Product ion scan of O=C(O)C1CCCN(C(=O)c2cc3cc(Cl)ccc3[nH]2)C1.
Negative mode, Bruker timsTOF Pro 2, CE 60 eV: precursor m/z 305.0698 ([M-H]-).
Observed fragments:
strong:
150.0117 [C8H5ClN-], 114.0353 [C8H4N-]
medium:
149.0051 [C8H4ClN-]
weak:
175.0068 [C9H4ClN2-], 110.0609 [C6H8NO-]
CCS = 169.5
